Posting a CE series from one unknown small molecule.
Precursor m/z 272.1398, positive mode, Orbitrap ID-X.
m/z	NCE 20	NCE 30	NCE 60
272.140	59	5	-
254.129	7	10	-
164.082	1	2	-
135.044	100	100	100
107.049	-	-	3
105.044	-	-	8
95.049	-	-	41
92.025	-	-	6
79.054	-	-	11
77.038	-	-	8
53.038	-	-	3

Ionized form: [M+H]+
Main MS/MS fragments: 135.044 C8H7O2+, 95.049 C6H7O+, 79.054 C6H7+
What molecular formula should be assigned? C15H17N3O2
Top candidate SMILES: COc1ccccc1C(=O)Nc1n[nH]c(C2CC2)c1C
